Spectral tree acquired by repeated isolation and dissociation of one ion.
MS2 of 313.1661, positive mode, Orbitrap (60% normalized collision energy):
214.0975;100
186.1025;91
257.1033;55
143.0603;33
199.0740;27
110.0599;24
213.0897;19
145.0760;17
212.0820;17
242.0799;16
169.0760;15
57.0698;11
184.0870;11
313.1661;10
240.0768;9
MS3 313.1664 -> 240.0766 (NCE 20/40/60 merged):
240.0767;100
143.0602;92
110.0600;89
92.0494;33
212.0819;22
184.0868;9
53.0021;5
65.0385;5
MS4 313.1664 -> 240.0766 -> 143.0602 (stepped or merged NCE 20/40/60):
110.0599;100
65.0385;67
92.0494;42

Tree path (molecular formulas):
C17H21N4O2+ -(C4H11N)-> C13H10N3O2+
1. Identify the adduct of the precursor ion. [M+H]+
2. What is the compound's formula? C17H20N4O2
3. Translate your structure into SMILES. CCC(C)NC(=O)c1cc2c(=O)n3cccc(C)c3nc2n1C
